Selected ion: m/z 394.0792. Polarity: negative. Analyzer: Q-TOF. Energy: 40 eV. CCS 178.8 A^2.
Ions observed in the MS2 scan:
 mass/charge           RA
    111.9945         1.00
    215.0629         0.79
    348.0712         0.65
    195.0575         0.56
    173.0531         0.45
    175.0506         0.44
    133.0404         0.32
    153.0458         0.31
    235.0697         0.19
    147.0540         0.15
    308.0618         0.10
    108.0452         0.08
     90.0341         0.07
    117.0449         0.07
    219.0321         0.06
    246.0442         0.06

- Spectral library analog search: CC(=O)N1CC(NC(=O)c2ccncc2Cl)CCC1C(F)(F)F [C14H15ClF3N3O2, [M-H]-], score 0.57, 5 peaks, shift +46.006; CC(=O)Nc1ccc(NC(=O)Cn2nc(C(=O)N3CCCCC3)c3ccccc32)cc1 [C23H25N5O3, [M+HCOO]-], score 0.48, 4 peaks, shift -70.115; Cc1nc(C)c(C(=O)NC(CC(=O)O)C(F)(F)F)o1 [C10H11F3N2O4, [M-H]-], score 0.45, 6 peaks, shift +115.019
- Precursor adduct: [M+HCOO]-
- Molecular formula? C14H15ClF3N3O2
- What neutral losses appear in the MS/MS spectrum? CH2O2 (formic acid from the adduct) to 348.0712
- From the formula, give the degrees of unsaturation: 7
- Which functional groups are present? amide, pyridine, piperidine, trifluoromethyl, aryl chloride
- Resolved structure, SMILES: CC(=O)NC1CCC(C(F)(F)F)N(C(=O)c2ccncc2Cl)C1
- What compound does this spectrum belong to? N-[1-(3-chloropyridine-4-carbonyl)-6-(trifluoromethyl)piperidin-3-yl]acetamide
